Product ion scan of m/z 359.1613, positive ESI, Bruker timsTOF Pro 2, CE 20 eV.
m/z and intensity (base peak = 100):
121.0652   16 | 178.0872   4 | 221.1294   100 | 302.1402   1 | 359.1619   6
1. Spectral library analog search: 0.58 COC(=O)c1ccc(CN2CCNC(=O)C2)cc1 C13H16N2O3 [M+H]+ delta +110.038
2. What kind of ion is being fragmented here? [M+H]+
3. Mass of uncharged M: 358.1529
4. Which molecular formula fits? C19H22N2O5
5. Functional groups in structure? methoxy; urea; benzene ring
6. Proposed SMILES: COc1cccc(CN(C)C(=O)NCCOc2ccc3c(c2)OCO3)c1
